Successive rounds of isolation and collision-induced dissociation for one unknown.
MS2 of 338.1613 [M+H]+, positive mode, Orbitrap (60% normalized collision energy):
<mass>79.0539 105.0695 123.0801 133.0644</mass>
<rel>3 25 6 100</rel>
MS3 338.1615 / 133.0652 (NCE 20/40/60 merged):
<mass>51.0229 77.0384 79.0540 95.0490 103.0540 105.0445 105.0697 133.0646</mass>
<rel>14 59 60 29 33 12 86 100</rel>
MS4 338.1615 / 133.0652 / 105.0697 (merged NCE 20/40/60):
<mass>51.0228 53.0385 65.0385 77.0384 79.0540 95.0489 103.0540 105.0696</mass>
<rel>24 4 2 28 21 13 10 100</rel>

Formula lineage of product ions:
C18H20N5O2+, minus C9H11N5O gives C9H9O+, minus CO gives C8H9+
1. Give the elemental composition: C18H19N5O2
2. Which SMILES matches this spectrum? Cc1ccc(C(=O)N2CC(Oc3cc(C)nc4ncnn34)C2)c(C)c1
